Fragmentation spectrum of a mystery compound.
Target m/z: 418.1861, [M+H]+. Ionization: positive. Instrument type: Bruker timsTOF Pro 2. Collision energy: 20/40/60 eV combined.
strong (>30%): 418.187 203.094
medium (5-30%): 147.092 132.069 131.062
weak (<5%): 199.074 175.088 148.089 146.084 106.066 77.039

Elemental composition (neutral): C21H22F3N5O. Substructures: amide; benzene ring; pyrazole; trifluoromethyl. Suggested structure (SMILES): Cc1nn(C)c(C)c1-c1cc(C(=O)NC2CC(c3ccc(C(F)(F)F)cc3)C2)[nH]n1. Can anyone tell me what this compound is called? 1',3',5'-trimethyl-N-[(1r,3r)-3-[4-(trifluoromethyl)phenyl]cyclobutyl]-1H,1'H-[3,4'-bipyrazole]-5-carboxamide.
